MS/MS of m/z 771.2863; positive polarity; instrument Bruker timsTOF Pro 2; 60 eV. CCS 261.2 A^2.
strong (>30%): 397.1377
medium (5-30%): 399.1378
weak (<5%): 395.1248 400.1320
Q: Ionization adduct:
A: [2M+Na]+
Q: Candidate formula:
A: C17H24F2N2O3S
Q: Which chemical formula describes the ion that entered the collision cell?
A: C34H48F4N4NaO6S2+
